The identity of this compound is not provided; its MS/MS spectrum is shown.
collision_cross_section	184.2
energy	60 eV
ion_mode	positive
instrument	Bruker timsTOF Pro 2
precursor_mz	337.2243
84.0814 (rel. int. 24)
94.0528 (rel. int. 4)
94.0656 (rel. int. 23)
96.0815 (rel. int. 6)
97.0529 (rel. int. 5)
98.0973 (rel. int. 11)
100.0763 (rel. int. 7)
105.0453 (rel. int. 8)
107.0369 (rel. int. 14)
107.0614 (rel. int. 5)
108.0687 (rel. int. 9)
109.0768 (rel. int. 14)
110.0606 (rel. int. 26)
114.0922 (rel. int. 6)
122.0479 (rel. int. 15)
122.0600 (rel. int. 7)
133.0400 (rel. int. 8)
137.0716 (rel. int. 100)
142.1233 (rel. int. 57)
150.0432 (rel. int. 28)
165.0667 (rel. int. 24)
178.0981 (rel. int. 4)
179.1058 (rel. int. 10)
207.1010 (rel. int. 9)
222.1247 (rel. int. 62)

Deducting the [M+H]+ adduct from the precursor gives 337.2243 - 1.0073 = 336.2170 Da.
Mass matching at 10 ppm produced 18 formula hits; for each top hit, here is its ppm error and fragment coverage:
C17H28N4O3 +2.6 ppm, 100%
C10H25FN10O2 +7.2 ppm, 68%
C22H28N2O -9.3 ppm, 72%
m/z 222.1247 fits C17H28N4O3 (as C11H16N3O2+) and rules out C22H28N2O.
Chosen: C17H28N4O3. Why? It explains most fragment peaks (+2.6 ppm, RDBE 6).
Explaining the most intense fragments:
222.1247 C11H16N3O2+, loss of C6H13NO
150.0432 C7H6N2O2+, loss of C10H23N2O
142.1233 C8H16NO+, loss of C9H13N3O2
137.0716 C7H9N2O+, loss of C10H20N2O2
110.0606 C6H8NO+, loss of C11H21N3O2
Assign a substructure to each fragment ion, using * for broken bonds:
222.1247 *CCN(C)C(=O)Nc1ccc(OC)nc1C
142.1233 *CCN1CC(C)OC(C)C1
137.0716 *Nc1ccc(OC)nc1C
Output: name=1-{2-[(2R,6S)-2,6-dimethylmorpholin-4-yl]ethyl}-3-(6-methoxy-2-methylpyridin-3-yl)-1-methylurea; formula=C17H28N4O3; smiles=COc1ccc(NC(=O)N(C)CCN2CC(C)OC(C)C2)c(C)n1
